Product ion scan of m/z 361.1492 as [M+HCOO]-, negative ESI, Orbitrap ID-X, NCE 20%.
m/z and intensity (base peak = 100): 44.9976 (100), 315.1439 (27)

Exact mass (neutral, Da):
316.1511
Note: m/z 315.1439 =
C14H18F3N4O-
Which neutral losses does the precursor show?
CH2O2 (formic acid from the adduct) to 315.1439
What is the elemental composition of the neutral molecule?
C14H19F3N4O
Structure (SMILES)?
CC(C)(C)NC(=O)C1CCN(c2cc(C(F)(F)F)ncn2)C1
